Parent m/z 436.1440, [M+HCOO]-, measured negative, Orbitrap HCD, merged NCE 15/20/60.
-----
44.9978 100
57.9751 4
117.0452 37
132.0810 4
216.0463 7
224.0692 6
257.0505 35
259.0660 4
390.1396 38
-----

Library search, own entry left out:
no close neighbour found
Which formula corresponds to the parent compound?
C21H21N5OS
Which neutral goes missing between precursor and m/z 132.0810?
C13H12N4O3S
Equivalents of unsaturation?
14
Give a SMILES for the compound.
O=C(CSc1nnc2n1CCN2c1ccccc1)N1CCCc2ccccc21
